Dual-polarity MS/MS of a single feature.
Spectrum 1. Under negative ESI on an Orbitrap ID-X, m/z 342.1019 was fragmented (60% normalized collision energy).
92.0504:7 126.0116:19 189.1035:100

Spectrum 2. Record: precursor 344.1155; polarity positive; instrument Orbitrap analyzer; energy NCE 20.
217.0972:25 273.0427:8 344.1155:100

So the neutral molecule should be 343.1092 from 342.1019 as [M-H]-; 343.1082 from 344.1155 as [M+H]+.
1. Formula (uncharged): C18H18ClN3O2
2. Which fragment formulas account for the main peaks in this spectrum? from the [M-H]- precursor, 189.1035 C11H13N2O-; 126.0116 C6H5ClN-; 92.0504 C6H6N-
3. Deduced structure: O=C(Nc1ccc(C(=O)N2CCCC2)cc1)Nc1cccc(Cl)c1
